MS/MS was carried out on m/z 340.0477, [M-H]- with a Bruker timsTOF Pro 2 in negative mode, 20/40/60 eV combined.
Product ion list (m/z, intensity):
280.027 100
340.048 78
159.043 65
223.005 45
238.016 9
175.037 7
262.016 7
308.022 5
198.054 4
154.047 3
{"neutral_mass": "341.0545", "precursor_ion": "C12H13F3NO5S-", "fragments": "308.022 C11H9F3NO4S-, 280.027 C10H9F3NO3S-, 159.043 C8H6F3-", "neutral_losses": "CH4O (methanol) to 308.022", "formula": "C12H14F3NO5S", "rdbe": "5", "groups": "ester, alcohol, methoxy, sulfonamide, benzene ring, trifluoromethyl", "smiles": "COC(=O)C(O)CNS(=O)(=O)c1ccc(C(F)(F)F)cc1C"}
